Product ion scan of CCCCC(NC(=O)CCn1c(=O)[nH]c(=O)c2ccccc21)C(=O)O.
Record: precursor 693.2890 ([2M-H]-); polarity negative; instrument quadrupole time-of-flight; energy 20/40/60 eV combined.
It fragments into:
mz:140.108 int:7 [C8H14NO-], mz:161.036 int:84 [C8H5N2O2-], mz:184.098 int:80 [C9H14NO3-], mz:346.141 int:100 [C17H20N3O5-]
Ion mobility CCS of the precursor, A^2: 245.7
